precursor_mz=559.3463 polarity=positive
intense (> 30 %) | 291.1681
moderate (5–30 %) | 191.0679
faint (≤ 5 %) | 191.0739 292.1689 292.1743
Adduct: [2M+Na]+
Formula: C14H24N2O3
Precursor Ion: C28H48N4NaO6+
Fragments: 291.1681 C14H24N2NaO3+; 191.0679 C9H12NaO3+
Smiles: CN1CCN(C(=O)CC2(CC(=O)O)CCCC2)CC1
Instrument: Bruker timsTOF Pro 2
Collision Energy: 40 eV
Ccs: 246.8
